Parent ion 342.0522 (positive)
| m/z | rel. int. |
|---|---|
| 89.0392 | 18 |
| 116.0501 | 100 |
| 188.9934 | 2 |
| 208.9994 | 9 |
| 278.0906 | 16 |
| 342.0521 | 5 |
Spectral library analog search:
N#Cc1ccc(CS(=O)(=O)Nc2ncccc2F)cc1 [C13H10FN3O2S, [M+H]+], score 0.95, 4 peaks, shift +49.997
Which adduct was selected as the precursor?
[M+H]+
Molecule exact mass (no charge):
341.0446
Candidate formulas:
C14H10F3N3O2S (+1.0 ppm), C10H19Cl2F2NO3S (+5.4 ppm), C14H13F2N3OS2 (-5.5 ppm), C15H11F3NO3P (+6.0 ppm), C8H19Cl2FN3O4P (-7.3 ppm); 105 CHNOPSFCl formulas within 10 ppm
Formula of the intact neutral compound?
C14H10F3N3O2S
Which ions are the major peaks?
208.9994 C6H4F3N2OS+
Sum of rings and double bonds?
10
Top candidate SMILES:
N#Cc1ccc(CS(=O)(=O)Nc2cccc(C(F)(F)F)n2)cc1
Instrument:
Bruker timsTOF Pro 2
Collision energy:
20/40/60 eV combined
CCS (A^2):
163.0
